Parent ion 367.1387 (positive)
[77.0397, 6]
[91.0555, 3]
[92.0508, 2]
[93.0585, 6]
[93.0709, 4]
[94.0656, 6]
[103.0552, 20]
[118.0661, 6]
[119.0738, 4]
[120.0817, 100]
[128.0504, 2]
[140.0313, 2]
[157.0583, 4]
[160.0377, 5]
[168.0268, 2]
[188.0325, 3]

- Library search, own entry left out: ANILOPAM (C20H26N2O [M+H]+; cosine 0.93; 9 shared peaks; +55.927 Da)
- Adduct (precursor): [M+H]+
- Determine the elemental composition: C17H17F3N4O2
- Which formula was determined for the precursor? C17H18F3N4O2+
- Total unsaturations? 10
- Tentative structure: Cc1nc(C(F)(F)F)ccc1C(=O)NC(C)c1ccc(NC(N)=O)cc1
- Which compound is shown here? N-{1-[4-(carbamoylamino)phenyl]ethyl}-2-methyl-6-(trifluoromethyl)pyridine-3-carboxamide
- MS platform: Bruker timsTOF Pro 2
- Collision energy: 60 eV
- Collision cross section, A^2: 169.1
